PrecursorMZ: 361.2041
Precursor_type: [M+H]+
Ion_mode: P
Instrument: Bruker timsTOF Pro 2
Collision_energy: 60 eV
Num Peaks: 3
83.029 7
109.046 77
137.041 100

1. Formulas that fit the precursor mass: C18H32O5S (-0.6 ppm), C19H25FN4O2 (+1.9 ppm), C9H23F3N10O2 (+3.0 ppm), C11H26F2N6O5 (+9.9 ppm); 52 CHNOPSFCl formulas within 10 ppm
2. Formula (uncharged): C19H25FN4O2
3. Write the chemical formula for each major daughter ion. 137.041 C8H6FO+; 109.046 C7H6F+
4. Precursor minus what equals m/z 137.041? C11H20N4O
5. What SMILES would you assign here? Cc1ccc(C(=O)N2CCN(Cc3nc(CC(C)C)no3)CC2)cc1F
